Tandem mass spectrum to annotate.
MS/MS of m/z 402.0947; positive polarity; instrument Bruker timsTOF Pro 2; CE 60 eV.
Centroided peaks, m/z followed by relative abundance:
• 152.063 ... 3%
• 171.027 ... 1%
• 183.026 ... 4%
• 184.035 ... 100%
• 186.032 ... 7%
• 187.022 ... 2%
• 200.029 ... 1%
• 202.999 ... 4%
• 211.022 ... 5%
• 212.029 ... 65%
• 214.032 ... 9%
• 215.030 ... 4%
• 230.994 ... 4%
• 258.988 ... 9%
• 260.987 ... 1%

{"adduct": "[M+H]+", "formula": "C19H19N3O3S2", "groups": "amide, benzene ring, pyrazole", "smiles": "CCS(=O)(=O)c1ccc(Sc2ccccc2C(=O)Nc2cnn(C)c2)cc1"}
